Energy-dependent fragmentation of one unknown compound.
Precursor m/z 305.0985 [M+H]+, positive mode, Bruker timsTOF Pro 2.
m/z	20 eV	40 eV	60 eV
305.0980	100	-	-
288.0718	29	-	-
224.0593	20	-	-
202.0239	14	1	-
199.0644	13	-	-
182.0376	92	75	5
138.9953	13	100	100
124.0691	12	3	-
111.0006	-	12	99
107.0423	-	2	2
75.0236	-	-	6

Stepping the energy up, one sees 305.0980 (C12H16ClF2N4O+) lose its lead to 138.9953 (C7H4ClO+).
FORMULA	C12H15ClF2N4O
SMILES	NC(=NCCNC(=O)c1ccc(Cl)cc1)NCC(F)F
